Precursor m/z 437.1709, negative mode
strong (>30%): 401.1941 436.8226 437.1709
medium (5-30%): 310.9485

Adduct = [M+Cl]-
Formula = C19H26N6O4
Fragments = 401.1941 C19H25N6O4-
Groups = amide; methoxy; imidazole; pyrimidine
Smiles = COCCCn1c(C(=O)NCCCn2ccnc2)cc2c(=O)n(C)c(=O)n(C)c21
Instrument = Orbitrap ID-X
Collision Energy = 15% (normalized)
